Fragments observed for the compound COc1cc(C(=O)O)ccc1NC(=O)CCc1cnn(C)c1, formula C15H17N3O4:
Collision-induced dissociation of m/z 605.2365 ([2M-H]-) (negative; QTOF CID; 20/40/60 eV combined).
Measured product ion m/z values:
major: [302.115]
moderate: [134.025 226.098 258.124]
minor: [108.044]
